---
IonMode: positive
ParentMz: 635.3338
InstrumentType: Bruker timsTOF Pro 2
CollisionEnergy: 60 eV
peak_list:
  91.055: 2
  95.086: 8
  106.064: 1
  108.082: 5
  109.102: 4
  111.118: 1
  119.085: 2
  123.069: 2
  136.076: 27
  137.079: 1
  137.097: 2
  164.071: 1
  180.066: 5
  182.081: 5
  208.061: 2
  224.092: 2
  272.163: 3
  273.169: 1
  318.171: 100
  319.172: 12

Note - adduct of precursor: [2M+H]+
Calc. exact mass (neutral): 317.1627
Identify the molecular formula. C18H23NO4
Enter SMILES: Cc1cc(OCC(=O)O)ccc1NC(=O)CC1CC2CCC1C2
